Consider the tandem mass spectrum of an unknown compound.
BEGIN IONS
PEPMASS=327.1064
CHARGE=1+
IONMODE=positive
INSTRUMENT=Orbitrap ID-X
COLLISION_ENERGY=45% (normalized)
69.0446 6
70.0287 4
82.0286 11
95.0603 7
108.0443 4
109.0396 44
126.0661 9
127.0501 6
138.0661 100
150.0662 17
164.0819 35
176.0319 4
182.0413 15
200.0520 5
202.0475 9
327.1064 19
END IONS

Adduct [M+H]+ -> M = 327.1064 - 1.0073 = 326.0991 Da
5 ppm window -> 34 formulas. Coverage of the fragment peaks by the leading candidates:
C14H13F3N4O2 +0.2 ppm, 100%
C12H10N10O2 +0.9 ppm, 100%
C12H18N6OS2 +2.4 ppm, 98%
C10H15N8O3P -4.1 ppm, 100%
Both C14H13F3N4O2 and C12H10N10O2 account for the product ions equally. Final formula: C14H13F3N4O2 (+0.2 ppm, RDBE 9).
Diagnostic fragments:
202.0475 C9H7F3NO+, loss of C5H7N3O
182.0413 C9H6F2NO+, loss of C5H8FN3O
164.0819 C8H10N3O+, loss of C6H4F3NO
150.0662 C7H8N3O+, loss of C7H6F3NO
138.0661 C6H8N3O+, loss of C8H6F3NO
126.0661 C5H8N3O+, loss of C9H6F3NO
109.0396 C5H5N2O+, loss of C9H9F3N2O
108.0443 C6H6NO+, loss of C8H8F3N3O
69.0446 C3H5N2+, loss of C11H9F3N2O2
Structural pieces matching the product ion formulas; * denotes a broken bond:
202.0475 *CC(C*)Oc1ccnc(C(F)(F)F)c1
164.0819 *C1CN(c2nccc(OC)n2)C1
126.0661 *N(*)c1nccc(OC)n1
109.0396 *c1nccc(OC)n1
So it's COc1ccnc(N2CC(Oc3ccnc(C(F)(F)F)c3)C2)n1, which fits C14H13F3N4O2.
